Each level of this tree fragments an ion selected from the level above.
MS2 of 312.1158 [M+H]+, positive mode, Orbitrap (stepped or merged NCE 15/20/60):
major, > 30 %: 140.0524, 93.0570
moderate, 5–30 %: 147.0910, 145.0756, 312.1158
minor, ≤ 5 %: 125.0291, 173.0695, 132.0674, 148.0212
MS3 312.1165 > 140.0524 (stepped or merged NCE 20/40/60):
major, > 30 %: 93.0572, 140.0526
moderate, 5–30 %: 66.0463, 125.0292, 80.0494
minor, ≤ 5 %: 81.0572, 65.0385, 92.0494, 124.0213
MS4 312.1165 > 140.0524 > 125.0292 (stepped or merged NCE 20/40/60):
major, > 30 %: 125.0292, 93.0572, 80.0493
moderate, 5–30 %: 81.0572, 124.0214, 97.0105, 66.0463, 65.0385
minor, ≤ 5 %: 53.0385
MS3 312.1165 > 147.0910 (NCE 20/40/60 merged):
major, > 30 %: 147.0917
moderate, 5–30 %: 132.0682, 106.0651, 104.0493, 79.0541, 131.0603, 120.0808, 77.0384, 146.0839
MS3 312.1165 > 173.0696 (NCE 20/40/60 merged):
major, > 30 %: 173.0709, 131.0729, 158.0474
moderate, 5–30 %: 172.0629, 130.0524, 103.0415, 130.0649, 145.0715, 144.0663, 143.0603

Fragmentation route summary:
C17H18N3OS+ -(C10H8N2O)-> C7H10NS+ -(CH3)-> C6H7NS+
C17H18N3OS+ -(C8H7NOS)-> C9H11N2+
C17H18N3OS+ -(C7H9NS)-> C10H9N2O+
1. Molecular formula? C17H17N3OS
2. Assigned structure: CSc1ccccc1NC(=O)Nc1cn(C)c2ccccc12
